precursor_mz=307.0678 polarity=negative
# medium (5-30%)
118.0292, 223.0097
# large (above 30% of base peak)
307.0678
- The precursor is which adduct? [M-H]-
- Which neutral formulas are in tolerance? C15H17ClN2OS (+0.2 ppm), C8H16F3N2O5P (+0.6 ppm), C7H19Cl2FN6S (-0.7 ppm), C12H12N4O6 (-2.0 ppm); 31 CHNOPSFCl formulas within 5 ppm
- Provide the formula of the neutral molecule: C15H17ClN2OS
- SMILES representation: CCCCC(=O)Nc1ncc(Cc2ccccc2Cl)s1
- Instrument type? Orbitrap ID-X
- Energy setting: 20% (normalized)
